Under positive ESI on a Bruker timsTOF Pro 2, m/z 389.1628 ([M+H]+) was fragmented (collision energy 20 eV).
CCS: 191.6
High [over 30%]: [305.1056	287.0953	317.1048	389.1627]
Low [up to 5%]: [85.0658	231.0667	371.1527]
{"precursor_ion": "C19H22FN4O4+", "fragments": "317.1048 C15H14FN4O3+, 305.1056 C14H14FN4O3+, 287.0953 C14H12FN4O2+, 85.0658 C5H9O+", "formula": "C19H21FN4O4", "smiles": "O=c1c2cnn(-c3ccc(F)cc3)c2ncn1CC(O)COC1CCOCC1"}
